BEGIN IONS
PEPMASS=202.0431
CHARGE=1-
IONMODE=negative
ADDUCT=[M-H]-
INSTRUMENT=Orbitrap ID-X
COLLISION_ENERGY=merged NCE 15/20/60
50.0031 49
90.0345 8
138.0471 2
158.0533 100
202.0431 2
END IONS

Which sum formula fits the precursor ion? C7H6F2N3O2-
Base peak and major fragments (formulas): 158.0533 C6H6F2N3-
Calculated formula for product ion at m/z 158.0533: C6H6F2N3-
Q: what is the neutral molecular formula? C7H7F2N3O2
What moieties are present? carboxylic acid
Translate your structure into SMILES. O=C(O)c1nnn(C2CC2)c1C(F)F
